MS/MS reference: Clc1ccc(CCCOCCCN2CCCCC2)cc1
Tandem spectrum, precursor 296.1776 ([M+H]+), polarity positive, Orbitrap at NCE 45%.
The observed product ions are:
# mz	height %	annotation
296.1791	4	C17H27ClNO+
126.1280	35	C8H16N+
125.0155	9	C7H6Cl+
98.0965	100	C6H12N+
70.0651	3	C4H8N+
